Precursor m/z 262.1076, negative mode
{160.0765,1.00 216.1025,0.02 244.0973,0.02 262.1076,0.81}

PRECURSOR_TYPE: [M-H]-
Possible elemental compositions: C8H18N5O3P (+0.6 ppm), C9H17F4NO3 (+1.6 ppm), C15H18FNS (+1.8 ppm), C7H14FN7O3 (+2.5 ppm), C14H17NO4 (-3.4 ppm); 8 CHNOPSFCl formulas within 5 ppm
Which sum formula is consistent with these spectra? C14H17NO4
What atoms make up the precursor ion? C14H16NO4-
Fragment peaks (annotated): 160.0765 C10H10NO-
Q: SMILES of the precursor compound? CC(O)(CN1C(=O)C(C)(C)c2ccccc21)C(=O)O
Instrument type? Orbitrap ID-X
Collision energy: 20% (normalized)
